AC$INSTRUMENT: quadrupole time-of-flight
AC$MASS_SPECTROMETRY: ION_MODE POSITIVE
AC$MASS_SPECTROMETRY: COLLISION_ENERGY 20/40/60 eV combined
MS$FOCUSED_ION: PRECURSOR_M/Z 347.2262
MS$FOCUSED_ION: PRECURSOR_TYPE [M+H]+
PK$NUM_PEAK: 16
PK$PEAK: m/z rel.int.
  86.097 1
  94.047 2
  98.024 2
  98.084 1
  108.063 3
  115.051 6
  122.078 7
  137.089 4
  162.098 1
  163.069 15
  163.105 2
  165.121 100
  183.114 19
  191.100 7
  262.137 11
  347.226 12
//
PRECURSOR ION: C16H29F2N4O2+
FORMULA: C16H28F2N4O2
SMILES: O=C(CCNC(=O)N1CCCN(CC(F)F)CC1)NC1CCCC1
